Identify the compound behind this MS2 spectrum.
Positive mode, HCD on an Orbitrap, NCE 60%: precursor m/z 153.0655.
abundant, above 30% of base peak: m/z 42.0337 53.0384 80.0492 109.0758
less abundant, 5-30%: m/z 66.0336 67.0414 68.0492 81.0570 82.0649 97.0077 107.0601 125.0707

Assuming [M+H]+, what neutral mass results? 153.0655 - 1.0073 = 152.0582 Da.
We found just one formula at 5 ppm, C7H8N2O2, with -2.3 ppm error and RDBE 5.
Taking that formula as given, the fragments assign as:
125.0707 C6H9N2O+, loss of carbon monoxide (CO)
109.0758 C6H9N2+, loss of carbon dioxide (CO2)
107.0601 C6H7N2+, loss of formic acid (or H2O + CO) (CH2O2)
Our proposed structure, c1(C)nnc(C)cc1C(=O)O, matches the formula C7H8N2O2.
Exact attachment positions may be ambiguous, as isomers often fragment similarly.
